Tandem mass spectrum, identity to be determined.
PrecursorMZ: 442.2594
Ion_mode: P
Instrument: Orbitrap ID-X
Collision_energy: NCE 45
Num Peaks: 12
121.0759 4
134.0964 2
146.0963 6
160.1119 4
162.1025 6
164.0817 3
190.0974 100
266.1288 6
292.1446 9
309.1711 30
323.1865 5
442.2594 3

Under [M+H]+, neutral M equals 442.2594 - 1.0073 = 441.2521 Da.
Candidates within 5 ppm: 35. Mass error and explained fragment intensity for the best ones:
C19H35N7O3S -0.2 ppm, 71%
C27H31N5O -1.7 ppm, 100%
C21H36ClN5O3 +3.3 ppm, 71%
C24H32FN5O2 -4.3 ppm, 100%
Tied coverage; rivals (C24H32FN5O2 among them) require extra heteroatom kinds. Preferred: C27H31N5O, -1.7 ppm, RDBE 15.
Annotated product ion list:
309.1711 C18H21N4O+, loss of C9H11N
292.1446 C18H18N3O+, loss of C9H14N2
266.1288 C16H16N3O+, loss of C11H16N2
190.0974 C10H12N3O+, loss of C17H20N2
162.1025 C9H12N3+, loss of C18H20N2O
Candidate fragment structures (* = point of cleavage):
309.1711 *CCNC(=O)c1ccnc(N2CCNC(c3ccccc3)C2)c1
266.1288 *C(=O)c1ccnc(N2CCNC(c3ccccc3)C2)c1
190.0974 *C(=O)c1ccnc(N2CCNC(*)C2)c1
162.1025 *c1ccnc(N2CCNC(*)C2)c1
Identification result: 2-(3-PHENYLPIPERAZIN-1-YL)-N-[2-(1,2,3,4-TETRAHYDROISOQUINOLIN-2-YL)ETHYL]PYRIDINE-4-CARBOXAMIDE (C27H31N5O) with SMILES O=C(NCCN1CCc2ccccc2C1)c1ccnc(N2CCNC(c3ccccc3)C2)c1.
